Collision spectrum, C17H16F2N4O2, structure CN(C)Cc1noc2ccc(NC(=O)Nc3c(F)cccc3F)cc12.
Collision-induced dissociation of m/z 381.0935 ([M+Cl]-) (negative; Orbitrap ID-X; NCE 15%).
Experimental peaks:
128.031 / 39;
132.033 / 10;
190.098 / 3;
325.111 / 15;
345.117 / 100;
381.094 / 11
